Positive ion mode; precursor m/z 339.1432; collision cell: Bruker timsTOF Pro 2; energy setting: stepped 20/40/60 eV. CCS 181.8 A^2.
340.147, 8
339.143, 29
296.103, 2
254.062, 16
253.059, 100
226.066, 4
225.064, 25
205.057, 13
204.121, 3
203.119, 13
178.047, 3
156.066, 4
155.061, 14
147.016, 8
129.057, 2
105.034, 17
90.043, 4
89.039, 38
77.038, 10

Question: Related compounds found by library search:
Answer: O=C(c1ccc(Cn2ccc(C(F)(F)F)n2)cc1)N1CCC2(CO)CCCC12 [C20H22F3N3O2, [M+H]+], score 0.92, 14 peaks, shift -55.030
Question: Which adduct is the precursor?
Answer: [M+H]+
Question: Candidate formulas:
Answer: C16H17F3N4O (+1.4 ppm), C16H25F3S2 (+2.8 ppm), C16H20F2N4S (-5.2 ppm), C11H20F2N6O2S (+6.7 ppm); 58 CHNOPSFCl formulas within 10 ppm
Question: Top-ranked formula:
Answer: C16H17F3N4O
Question: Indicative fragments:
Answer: 105.034 = benzoyl; 77.038 = phenyl
Question: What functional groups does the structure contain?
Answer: amide, secondary amine, benzene ring, piperazine, pyrazole, trifluoromethyl
Question: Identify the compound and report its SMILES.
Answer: c1cn(Cc2ccc(C(=O)N3CCNCC3)cc2)nc1C(F)(F)F
